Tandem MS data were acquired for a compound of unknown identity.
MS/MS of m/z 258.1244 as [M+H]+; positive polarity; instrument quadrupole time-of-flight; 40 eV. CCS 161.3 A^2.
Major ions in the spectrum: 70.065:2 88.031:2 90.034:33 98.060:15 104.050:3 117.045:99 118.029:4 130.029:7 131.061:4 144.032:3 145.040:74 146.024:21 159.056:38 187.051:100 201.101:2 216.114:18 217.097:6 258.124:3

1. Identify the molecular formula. C14H15N3O2
2. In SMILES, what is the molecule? Cc1nc(-c2cccc(C(=O)N3CCCC3)c2)no1
